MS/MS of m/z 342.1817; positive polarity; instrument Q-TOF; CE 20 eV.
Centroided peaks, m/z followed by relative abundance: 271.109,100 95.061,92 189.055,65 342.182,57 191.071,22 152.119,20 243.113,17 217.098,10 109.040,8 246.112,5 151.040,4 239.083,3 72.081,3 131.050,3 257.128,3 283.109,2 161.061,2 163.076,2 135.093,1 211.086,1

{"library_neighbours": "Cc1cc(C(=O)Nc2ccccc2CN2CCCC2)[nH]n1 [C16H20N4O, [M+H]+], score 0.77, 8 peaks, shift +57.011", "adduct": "[M+H]+", "formula": "C19H23N3O3", "smiles": "COc1cccc2c1OCC(C(=O)N(Cc1cnn(C)c1)C(C)C)=C2"}
